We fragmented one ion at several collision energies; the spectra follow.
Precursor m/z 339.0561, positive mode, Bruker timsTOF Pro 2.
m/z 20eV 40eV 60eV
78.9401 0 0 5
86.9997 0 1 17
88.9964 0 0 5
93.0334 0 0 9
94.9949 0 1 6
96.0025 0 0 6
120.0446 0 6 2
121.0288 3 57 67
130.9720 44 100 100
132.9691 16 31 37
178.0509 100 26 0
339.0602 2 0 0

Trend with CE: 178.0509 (C9H8NO3+) dominant early, 130.9720 (C5H4ClS+) dominant late.
{"adduct": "[M+H]+", "formula": "C15H15ClN2O3S", "smiles": "CN(Cc1ccc(Cl)s1)C(=O)c1ccc(OCC(N)=O)cc1", "name": "4-(carbamoylmethoxy)-N-[(5-chlorothiophen-2-yl)methyl]-N-methylbenzamide"}
